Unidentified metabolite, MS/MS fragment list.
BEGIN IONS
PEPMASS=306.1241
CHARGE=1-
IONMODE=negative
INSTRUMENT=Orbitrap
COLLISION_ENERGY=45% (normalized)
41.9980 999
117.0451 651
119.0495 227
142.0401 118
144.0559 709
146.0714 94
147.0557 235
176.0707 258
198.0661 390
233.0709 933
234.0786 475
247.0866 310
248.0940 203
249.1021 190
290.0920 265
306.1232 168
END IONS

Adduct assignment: [M-H]-
Neutral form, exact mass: 307.1321
Looking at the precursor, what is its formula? C18H16N3O2-
Assigned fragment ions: 233.0709 C15H9N2O-; 144.0559 C8H6N3-; 41.9980 CNO-
For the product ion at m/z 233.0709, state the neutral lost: C3H7NO
Composition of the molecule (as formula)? C18H17N3O2
Chemical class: Organoheterocyclic compounds > Benzodiazepines
Q: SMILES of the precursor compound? C12=C(CNC1=O)Nc1ccccc1NC2c1ccc(OC)cc1
